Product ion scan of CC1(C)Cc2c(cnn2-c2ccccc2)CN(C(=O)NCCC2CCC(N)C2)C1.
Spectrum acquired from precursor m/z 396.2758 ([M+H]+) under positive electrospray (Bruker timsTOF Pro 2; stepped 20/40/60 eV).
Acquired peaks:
m/e I ion
396.2760 446 C23H34N5O+
268.1452 23 C16H18N3O+
242.1659 999 C15H20N3+
225.1398 29 C15H17N2+
213.1396 23 C14H17N2+
199.1236 51 C13H15N2+
171.0925 768 C11H11N2+
170.0842 25 C11H10N2+
156.0691 98 C10H8N2+
155.1185 379 C8H15N2O+
154.0655 71 C11H8N+
144.0815 149
138.0919 74 C8H12NO+
130.0659 36 C9H8N+
117.0579 24 C8H7N+
95.0857 100 C7H11+
CCS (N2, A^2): 194.9
